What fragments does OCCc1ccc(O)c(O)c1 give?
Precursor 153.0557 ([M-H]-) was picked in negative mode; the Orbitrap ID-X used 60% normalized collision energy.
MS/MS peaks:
over 30%: 41.003, 67.018, 93.034 [C6H5O-], 95.050 [C6H7O-], 122.037 [C7H6O2-], 123.045 [C7H7O2-]
5 to 30%: 44.998
